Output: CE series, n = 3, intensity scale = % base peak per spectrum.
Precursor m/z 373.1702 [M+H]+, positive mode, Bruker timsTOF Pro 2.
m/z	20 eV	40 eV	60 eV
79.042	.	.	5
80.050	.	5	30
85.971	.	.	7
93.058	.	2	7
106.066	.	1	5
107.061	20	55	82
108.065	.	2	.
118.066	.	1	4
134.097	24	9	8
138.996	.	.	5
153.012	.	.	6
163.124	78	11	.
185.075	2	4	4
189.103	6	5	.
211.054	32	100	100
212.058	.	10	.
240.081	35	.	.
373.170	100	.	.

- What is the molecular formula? C19H24N4O2S
- Output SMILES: CC1(C)CN(C(=O)Nc2ncc(C3CCOCC3)s2)C1c1ccncc1
